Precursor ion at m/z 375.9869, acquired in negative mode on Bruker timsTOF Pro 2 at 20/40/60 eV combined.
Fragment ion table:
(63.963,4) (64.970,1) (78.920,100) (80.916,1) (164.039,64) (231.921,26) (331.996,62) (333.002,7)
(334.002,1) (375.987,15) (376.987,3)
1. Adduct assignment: [M-H]-
2. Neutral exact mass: 376.9933
3. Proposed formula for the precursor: C13H15BrNO5S-
4. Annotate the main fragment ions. 331.996 C12H15BrNO3S-, 231.921 C7H5BrO2S-, 164.039 C5H10NO3S-, 78.920 Br-, 63.963 O2S-
5. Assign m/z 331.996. C12H15BrNO3S-
6. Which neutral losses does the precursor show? CO2 (carbon dioxide) to 331.996
7. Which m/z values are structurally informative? 78.920 = bromide
8. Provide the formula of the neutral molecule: C13H16BrNO5S
9. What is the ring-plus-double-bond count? 6
10. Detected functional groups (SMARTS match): carboxylic acid; sulfonamide; benzene ring; morpholine; aryl bromide
11. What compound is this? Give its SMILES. Cc1c(C(=O)O)cc(Br)cc1S(=O)(=O)N1CCOC(C)C1
